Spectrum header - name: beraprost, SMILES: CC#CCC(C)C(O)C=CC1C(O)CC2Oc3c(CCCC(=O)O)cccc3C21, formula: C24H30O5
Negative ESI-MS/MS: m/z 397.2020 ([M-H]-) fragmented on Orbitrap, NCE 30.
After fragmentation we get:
Large | 225.1274 [C16H17O-] 246.0887 [C14H14O4-] 269.1172 [C17H17O3-] 317.1899 [C23H25O-] 397.2011 [C24H29O5-]
Medium | 243.1378 [C16H19O2-] 287.1277 [C17H19O4-] 361.1796 [C24H25O3-]
